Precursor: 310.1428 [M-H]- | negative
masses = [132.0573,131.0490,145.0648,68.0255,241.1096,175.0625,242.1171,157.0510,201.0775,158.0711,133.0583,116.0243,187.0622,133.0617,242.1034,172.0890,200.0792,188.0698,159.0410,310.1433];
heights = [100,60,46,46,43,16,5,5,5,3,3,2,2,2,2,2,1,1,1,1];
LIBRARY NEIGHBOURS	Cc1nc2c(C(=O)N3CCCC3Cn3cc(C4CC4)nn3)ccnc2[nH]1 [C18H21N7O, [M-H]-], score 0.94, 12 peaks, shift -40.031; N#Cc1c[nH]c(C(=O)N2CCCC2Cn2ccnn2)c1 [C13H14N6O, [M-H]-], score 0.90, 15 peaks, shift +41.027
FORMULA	C15H17N7O
FRAGMENTS	242.1171 C11H12N7-, 241.1096 C13H13N4O-, 175.0625 C8H7N4O-, 132.0573 C7H6N3-, 68.0255 C2H2N3-
SMILES	c1cnnn1CC1CCCN1C(=O)c1ccnc2[nH]c(C)nc12
NAME	1-{[(2S)-1-{2-methyl-3H-imidazo[4,5-b]pyridine-7-carbonyl}pyrrolidin-2-yl]methyl}-1H-1,2,3-triazole
INSTRUMENT	Bruker timsTOF Pro 2
COLLISION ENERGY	40 eV
CCS	169.8
